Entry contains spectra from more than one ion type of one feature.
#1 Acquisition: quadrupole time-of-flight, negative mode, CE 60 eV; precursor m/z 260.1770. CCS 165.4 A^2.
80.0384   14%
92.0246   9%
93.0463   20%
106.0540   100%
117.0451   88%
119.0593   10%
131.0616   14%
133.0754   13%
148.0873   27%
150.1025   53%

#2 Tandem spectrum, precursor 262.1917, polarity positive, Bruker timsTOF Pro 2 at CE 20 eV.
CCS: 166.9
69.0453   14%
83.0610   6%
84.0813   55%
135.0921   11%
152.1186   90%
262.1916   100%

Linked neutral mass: 261.1843 from 260.1770 as [M-H]-; 261.1844 from 262.1917 as [M+H]+
Q: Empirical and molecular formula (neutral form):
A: C15H23N3O
Q: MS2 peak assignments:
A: from the [M-H]- precursor, 150.1025 C8H12N3-; 148.0873 C8H10N3-; 117.0451 C7H5N2-; 106.0540 C6H6N2-; 93.0463 C5H5N2-
Q: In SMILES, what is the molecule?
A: C(CC1CCC1)C(=O)N1CCCCC1c1ncc[nH]1
